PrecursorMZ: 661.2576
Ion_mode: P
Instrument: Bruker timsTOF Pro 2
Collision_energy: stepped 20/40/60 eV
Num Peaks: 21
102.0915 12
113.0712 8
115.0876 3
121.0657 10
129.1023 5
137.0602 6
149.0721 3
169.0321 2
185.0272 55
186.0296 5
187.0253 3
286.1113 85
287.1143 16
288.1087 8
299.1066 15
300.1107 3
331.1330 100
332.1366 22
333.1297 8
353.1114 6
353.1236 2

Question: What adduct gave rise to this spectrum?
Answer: [2M+H]+
Question: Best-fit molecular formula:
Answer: C14H22N2O5S
Question: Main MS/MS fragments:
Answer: 286.1113 C13H20NO4S+; 185.0272 C8H9O3S+; 102.0915 C5H12NO+
Question: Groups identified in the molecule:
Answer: amide, methoxy, sulfonamide, benzene ring
Question: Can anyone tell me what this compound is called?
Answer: 2-[N-(2-methoxyethyl)-4-methoxy-3-methylbenzenesulfonamido]propanamide
Question: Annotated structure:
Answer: COCCN(C(C)C(N)=O)S(=O)(=O)c1ccc(OC)c(C)c1
